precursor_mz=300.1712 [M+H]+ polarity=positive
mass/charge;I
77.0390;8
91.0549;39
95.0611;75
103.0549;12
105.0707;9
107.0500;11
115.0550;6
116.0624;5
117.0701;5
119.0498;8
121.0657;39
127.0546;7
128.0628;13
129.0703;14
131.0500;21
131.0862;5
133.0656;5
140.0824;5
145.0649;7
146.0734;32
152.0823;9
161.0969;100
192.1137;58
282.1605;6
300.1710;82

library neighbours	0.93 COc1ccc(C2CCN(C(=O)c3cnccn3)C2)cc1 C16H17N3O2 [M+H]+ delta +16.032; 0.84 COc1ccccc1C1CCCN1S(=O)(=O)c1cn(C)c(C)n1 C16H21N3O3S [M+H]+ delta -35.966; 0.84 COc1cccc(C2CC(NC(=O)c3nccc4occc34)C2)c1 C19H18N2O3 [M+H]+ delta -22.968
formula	C17H21N3O2
precursor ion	C17H22N3O2+
groups	amide; methoxy; benzene ring; pyrrolidine; pyrazole
smiles	COc1ccc(C2CCCN2C(=O)Cn2cc(C)cn2)cc1
instrument	Bruker timsTOF Pro 2
collision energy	20/40/60 eV combined
ccs	170.2
